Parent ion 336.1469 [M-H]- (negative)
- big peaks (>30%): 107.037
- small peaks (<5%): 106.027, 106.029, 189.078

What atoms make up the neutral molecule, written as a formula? C18H19N5O2
Assign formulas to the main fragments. 107.037 C4H3N4-, 106.029 C6H4NO-
Which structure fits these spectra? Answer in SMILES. Cc1ccc(C(=O)N2CCCC(c3nc(-c4ncc[nH]4)no3)C2)cc1
Instrument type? Bruker timsTOF Pro 2
Which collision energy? 40 eV
Collision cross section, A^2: 179.2
